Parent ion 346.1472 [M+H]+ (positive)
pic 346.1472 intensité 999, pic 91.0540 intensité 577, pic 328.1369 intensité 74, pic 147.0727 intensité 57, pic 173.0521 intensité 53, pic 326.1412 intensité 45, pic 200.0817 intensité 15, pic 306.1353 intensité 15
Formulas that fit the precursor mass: C17H17F2N5O (-0.6 ppm), C11H27N3O5S2 (+2.1 ppm), C14H23F4NO2S (+3.9 ppm); 29 CHNOPSFCl formulas within 5 ppm. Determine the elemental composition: C17H17F2N5O. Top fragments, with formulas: 328.1369 C17H16F2N5+; 326.1412 C17H17FN5O+; 173.0521 C7H7F2N2O+; 147.0727 C6H9F2N2+; 91.0540 C7H7+. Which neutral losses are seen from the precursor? H2O (water) to 328.1369; FH (hydrogen fluoride) to 326.1412. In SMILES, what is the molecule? Cc1nn(C(F)F)c(C)c1C(=O)Nc1ccn(Cc2ccccc2)n1. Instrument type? Orbitrap ID-X. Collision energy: NCE 20.
